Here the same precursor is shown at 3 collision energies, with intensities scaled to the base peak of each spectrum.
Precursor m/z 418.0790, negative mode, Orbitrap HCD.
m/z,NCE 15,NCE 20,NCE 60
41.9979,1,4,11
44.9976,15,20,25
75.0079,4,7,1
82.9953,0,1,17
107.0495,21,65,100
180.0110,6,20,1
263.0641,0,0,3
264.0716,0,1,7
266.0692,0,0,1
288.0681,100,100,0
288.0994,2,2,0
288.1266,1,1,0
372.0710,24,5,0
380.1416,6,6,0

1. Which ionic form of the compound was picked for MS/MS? [M+HCOO]-
2. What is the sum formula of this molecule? C19H19NO3S2
3. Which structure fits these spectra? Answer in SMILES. Cc1ccccc1OCC(=O)NCC(O)(c1cccs1)c1cccs1
